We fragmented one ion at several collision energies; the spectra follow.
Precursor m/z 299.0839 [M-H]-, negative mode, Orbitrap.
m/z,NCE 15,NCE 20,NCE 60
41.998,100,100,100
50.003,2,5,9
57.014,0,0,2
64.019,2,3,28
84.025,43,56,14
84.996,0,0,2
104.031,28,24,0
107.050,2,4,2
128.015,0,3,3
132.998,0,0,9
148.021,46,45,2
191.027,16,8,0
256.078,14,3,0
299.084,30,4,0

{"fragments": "256.078 C12H12F2NO3-; 104.031 C4H4F2N-; 84.025 C4H3FN-; 41.998 CNO-", "formula": "C13H14F2N2O4", "smiles": "NC(=O)C(F)(F)C1(O)CN(C(=O)OCc2ccccc2)C1"}
